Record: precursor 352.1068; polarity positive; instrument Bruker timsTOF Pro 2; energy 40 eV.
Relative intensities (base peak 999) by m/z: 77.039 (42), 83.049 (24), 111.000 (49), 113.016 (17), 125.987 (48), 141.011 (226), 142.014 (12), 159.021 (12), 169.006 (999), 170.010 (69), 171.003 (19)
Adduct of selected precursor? [M+H]+. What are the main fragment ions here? 169.006 C8H6ClO2+, 141.011 C7H6ClO+, 111.000 C6H4Cl+, 77.039 C6H5+. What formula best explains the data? C16H18ClN3O4. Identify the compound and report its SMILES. COc1cc(C(=O)NCC2CCOC2c2nc(C)no2)ccc1Cl.
